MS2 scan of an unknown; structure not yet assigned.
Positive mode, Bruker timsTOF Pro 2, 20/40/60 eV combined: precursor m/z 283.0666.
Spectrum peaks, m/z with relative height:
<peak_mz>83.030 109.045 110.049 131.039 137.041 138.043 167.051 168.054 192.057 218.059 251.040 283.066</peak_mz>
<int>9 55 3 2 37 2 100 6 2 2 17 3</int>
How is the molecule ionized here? [M+H]+. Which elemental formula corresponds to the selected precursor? C11H12FN4O2S+. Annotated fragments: 167.051 C9H8FO2+; 137.041 C8H6FO+; 109.045 C7H6F+. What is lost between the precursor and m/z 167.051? C2H4N4S. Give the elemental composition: C11H11FN4O2S. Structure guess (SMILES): COC(=O)c1cc(F)ccc1CSc1nnc(N)[nH]1.
